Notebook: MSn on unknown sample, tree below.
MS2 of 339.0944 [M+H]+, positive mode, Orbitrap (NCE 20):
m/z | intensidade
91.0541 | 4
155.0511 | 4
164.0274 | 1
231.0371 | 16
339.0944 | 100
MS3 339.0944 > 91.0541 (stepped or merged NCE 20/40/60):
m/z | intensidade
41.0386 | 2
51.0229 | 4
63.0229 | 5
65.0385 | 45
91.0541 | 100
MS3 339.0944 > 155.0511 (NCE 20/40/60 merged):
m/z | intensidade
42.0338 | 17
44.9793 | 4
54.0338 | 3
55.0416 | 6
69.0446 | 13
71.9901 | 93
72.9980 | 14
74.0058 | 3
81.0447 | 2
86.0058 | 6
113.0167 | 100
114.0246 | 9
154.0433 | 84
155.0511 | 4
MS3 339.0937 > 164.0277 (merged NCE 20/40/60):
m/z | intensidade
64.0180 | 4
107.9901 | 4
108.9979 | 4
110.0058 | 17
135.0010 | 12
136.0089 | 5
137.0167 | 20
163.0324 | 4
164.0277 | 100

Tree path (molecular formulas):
C14H19N4O2S2+ -(C7H12N4O2S2)-> C7H7+
C14H19N4O2S2+ -(C8H10NO2S)-> C6H9N3S+
C14H19N4O2S2+ -(C7H13NO2S)-> C7H6N3S+
{"formula": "C14H18N4O2S2", "smiles": "Cc1nsc(N(C)C2CN(S(=O)(=O)Cc3ccccc3)C2)n1"}
